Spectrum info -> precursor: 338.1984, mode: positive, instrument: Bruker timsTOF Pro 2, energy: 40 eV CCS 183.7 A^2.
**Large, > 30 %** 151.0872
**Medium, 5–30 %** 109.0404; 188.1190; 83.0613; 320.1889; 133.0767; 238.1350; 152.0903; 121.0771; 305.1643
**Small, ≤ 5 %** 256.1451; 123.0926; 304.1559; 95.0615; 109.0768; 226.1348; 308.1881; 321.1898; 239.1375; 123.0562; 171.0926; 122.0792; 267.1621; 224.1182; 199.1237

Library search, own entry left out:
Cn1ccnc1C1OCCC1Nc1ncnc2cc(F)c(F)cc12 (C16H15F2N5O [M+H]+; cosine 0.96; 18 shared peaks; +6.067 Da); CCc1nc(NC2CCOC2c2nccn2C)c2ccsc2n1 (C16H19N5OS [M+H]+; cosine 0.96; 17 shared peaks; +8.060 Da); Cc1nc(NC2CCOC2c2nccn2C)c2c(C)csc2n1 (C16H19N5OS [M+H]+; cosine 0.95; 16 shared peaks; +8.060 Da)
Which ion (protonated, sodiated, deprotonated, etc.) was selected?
[M+H]+
Which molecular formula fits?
C19H23N5O
What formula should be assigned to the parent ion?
C19H24N5O+
Annotated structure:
CC(C)c1ccc2ncnc(NC3CCOC3c3nccn3C)c2c1
